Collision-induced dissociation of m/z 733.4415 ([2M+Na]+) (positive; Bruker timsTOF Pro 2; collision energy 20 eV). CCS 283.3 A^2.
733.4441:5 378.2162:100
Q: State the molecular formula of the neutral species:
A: C21H29N3O2
Q: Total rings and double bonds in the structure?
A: 9
